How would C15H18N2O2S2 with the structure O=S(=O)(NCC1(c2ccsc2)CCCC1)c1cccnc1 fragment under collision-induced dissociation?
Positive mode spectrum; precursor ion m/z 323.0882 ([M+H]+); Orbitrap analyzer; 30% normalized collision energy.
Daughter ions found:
Strong (over 30%): [97.0105 [C5H5S+]; 159.0223 [C5H7N2O2S+]]
Medium (5 to 30%): [81.0698 [C6H9+]; 165.0733 [C10H13S+]; 171.0223 [C6H7N2O2S+]; 180.0842 [C10H14NS+]; 323.0883 [C15H19N2O2S2+]]
Weak (up to 5%): [67.0541 [C5H7+]; 153.0731 [C9H13S+]]
